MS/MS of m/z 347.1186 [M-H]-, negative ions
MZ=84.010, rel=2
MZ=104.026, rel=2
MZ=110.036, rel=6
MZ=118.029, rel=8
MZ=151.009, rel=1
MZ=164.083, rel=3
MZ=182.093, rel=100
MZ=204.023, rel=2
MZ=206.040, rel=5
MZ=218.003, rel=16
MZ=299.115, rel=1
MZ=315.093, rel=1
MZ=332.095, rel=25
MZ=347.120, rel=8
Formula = C16H20N4O3S
Neutral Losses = CH3 (a methyl radical) to 332.095
Smiles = c1cc(OC)ccc1-c1nnc(NC(=O)N2CC(O)C(C)(C)C2)s1
Instrument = Bruker timsTOF Pro 2
Collision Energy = 40 eV
Ccs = 193.5
